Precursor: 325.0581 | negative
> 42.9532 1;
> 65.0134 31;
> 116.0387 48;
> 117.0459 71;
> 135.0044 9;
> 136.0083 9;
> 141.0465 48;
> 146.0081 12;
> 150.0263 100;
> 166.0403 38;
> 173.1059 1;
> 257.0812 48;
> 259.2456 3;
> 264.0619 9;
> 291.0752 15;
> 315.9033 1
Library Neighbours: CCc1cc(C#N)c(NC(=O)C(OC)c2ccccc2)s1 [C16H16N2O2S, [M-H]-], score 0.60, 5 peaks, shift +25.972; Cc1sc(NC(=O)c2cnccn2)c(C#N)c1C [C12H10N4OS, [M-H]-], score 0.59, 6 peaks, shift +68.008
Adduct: [M-H]-
Candidate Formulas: C16H14N4S2 (-1.9 ppm), C10H10F4N4O4 (+4.8 ppm), C10H11ClF4N6 (-4.9 ppm), C15H10F4N2O2 (-7.6 ppm); 92 CHNOPSFCl formulas within 10 ppm
Formula: C16H14N4S2
Precursor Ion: C16H13N4S2-
Smiles: Cc1sc2nc(SCc3ccc(C#N)cc3)nc(N)c2c1C
Name: 4-[({4-amino-5,6-dimethylthieno[2,3-d]pyrimidin-2-yl}sulfanyl)methyl]benzonitrile
Instrument: Bruker timsTOF Pro 2
Collision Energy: 60 eV
Ccs: 179.2
